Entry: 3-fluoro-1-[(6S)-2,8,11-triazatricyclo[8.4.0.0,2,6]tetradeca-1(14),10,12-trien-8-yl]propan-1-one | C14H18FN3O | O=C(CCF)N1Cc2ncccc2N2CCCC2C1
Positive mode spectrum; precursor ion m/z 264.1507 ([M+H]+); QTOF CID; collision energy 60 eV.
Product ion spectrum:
131.0627 999; 157.0766 958; 92.0500 797; 145.0765 731; 119.0607 642; 159.0924 603; 130.0656 478; 117.0578 462; 161.1087 400; 171.0922 362
147.0921 312; 173.1080 239; 144.0687 227; 156.0687 191; 121.0765 186; 104.0499 180
